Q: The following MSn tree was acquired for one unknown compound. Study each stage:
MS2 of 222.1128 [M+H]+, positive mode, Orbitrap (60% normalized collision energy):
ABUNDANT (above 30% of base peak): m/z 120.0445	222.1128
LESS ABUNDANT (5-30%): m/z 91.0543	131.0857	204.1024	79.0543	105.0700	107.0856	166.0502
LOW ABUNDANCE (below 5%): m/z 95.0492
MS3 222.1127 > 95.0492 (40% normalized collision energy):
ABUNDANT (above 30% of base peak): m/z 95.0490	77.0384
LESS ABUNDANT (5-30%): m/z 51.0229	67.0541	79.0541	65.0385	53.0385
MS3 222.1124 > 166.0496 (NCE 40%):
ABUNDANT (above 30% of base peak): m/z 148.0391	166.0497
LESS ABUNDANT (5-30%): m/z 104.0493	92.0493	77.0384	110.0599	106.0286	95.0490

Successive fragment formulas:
C12H16NO3+ -(C4H8)-> C8H8NO3+
FORMULA: C12H15NO3
SMILES: CC1(C)CCc2[nH]c(=O)c(C(=O)O)cc2C1
